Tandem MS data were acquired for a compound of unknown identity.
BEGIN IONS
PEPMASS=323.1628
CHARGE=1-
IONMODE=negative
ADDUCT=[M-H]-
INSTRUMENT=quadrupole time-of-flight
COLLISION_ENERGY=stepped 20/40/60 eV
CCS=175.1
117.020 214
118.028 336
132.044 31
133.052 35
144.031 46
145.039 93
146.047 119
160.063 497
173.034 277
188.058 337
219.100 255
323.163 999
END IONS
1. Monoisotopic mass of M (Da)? 324.1699
2. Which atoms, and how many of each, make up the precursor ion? C17H19N6O-
3. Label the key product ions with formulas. 219.100 C9H11N6O-, 188.058 C8H6N5O-, 173.034 C7H3N5O-, 160.063 C7H6N5-, 117.020 C5HN4-
4. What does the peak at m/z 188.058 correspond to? C8H6N5O-
5. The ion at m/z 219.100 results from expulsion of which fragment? C8H8
6. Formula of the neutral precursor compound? C17H20N6O
7. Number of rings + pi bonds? 11
8. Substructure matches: amide, aniline nitrogen, benzene ring, imidazole, pyrimidine
9. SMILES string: CN(CCc1ccccc1)C(=O)CN(C)c1ncnc2nc[nH]c12
